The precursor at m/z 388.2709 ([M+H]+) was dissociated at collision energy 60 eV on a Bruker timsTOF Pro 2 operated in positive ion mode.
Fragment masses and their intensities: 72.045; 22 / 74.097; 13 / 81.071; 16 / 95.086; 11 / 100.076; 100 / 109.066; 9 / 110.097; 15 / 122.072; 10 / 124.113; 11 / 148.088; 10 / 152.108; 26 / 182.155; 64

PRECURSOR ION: C21H34N5O2+
FORMULA: C21H33N5O2
SMILES: CCN(CC)C(=O)CCC1CCN(Cc2cc(-c3cnn(C)c3C)no2)CC1
